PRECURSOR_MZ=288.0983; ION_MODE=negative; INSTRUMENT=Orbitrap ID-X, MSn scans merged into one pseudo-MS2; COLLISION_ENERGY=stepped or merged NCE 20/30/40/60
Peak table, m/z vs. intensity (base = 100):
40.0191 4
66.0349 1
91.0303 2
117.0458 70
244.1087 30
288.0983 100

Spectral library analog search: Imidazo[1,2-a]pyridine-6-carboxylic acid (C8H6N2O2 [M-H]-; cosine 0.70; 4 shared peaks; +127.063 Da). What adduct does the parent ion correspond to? [M-H]-. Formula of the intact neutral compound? C14H15N3O4. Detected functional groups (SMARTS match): carboxylic acid, amide, pyridine, imidazole. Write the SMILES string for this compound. O=C(NC1(C(=O)O)CCOCC1)c1cn2ccccc2n1.
